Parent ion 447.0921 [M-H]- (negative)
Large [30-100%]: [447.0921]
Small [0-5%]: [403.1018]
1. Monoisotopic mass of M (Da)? 448.0995
2. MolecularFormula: C20H15F3N4O5
3. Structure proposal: C1(C)(c2ccc(CNC(=O)c3cc4c(C(F)(F)F)cc(=O)[nH]c4o3)cc2)NC(=O)NC1=O
4. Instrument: Orbitrap ID-X
5. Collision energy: NCE 20
